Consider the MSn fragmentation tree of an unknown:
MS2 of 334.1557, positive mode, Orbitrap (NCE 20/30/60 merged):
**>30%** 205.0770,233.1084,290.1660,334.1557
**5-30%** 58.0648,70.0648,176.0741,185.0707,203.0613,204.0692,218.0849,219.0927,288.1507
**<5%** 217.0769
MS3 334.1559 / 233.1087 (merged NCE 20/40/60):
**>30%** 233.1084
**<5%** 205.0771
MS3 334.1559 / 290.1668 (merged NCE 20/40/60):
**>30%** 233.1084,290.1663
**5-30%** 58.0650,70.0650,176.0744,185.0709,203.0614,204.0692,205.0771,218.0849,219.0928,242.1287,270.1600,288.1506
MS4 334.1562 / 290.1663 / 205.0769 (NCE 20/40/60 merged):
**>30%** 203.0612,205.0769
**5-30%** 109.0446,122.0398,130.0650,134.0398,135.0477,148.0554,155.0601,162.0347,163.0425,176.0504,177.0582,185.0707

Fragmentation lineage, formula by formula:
C17H21FN3O3+, minus C4H7NO2 gives C13H14FN2O+
C17H21FN3O3+, minus CO2 gives C16H21FN3O+, minus C5H11N gives C11H10FN2O+
Which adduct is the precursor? [M+H]+. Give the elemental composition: C17H20FN3O3. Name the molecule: Pefloxacin. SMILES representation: CCn1cc(C(=O)O)c(=O)c2cc(F)c(N3CCN(C)CC3)cc21.
